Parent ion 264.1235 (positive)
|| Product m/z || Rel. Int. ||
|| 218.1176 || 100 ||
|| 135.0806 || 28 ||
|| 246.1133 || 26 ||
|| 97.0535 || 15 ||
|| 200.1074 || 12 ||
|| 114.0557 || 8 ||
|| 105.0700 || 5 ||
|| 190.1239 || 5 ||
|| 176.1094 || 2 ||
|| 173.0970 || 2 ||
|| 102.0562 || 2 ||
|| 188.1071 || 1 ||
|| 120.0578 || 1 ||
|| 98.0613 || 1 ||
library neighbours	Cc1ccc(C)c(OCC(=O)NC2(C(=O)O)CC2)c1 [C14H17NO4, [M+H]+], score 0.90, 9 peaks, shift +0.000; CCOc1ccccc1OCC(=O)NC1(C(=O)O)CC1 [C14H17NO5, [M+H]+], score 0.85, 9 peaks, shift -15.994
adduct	[M+H]+
formula	C14H17NO4
fragments	246.1133 C14H16NO3+, 218.1176 C13H16NO2+, 135.0806 C9H11O+
name	1-[2-(2-ethylphenoxy)acetamido]cyclopropane-1-carboxylic acid
smiles	CCc1ccccc1OCC(=O)NC1(C(=O)O)CC1
instrument	Bruker timsTOF Pro 2
collision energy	20 eV
ccs	161.0
